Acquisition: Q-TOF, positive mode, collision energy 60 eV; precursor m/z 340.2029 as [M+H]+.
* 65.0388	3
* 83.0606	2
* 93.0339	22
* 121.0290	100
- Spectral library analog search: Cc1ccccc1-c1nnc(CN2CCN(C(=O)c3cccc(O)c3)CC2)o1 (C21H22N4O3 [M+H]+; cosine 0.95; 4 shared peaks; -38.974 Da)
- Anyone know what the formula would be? C20H25N3O2
- Give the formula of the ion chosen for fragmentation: C20H26N3O2+
- Proposed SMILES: Cc1nccn1C1CCCN(C(=O)c2ccc(OCC3CC3)cc2)C1
